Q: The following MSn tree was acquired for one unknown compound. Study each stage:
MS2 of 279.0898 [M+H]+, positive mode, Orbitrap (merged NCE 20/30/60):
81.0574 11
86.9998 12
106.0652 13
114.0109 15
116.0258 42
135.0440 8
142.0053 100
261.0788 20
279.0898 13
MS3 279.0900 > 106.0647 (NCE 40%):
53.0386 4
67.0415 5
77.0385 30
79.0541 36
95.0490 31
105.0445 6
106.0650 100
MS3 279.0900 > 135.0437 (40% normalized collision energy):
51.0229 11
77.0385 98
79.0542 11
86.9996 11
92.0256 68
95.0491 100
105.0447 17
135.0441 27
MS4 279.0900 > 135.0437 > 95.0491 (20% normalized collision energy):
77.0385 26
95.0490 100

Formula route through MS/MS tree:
C14H16ClN2O2+ -(C7H8ClNO2)-> C7H8N+
formula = C14H15ClN2O2
smiles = c1(C(=O)Nc2ccc(CCO)cc2)cc(Cl)cn1C
